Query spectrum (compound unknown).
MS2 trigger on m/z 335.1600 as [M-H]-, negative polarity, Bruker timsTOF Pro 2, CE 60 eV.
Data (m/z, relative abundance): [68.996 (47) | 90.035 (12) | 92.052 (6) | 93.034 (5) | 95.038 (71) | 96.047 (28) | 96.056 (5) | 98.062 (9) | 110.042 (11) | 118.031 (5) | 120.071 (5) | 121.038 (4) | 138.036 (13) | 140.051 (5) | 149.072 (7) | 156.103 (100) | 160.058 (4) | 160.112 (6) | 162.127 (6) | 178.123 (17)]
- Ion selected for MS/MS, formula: C15H22F3N2O3-
- Ion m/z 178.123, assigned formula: C11H16NO-
- Loss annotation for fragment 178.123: C4H6F3NO2
- What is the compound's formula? C15H23F3N2O3
- Compound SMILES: O=C(O)CN(C(=O)C1CCN(CC(F)(F)F)C1)C1CCCCC1
- Compound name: 2-{N-cyclohexyl-1-[1-(2,2,2-trifluoroethyl)pyrrolidin-3-yl]formamido}acetic acid
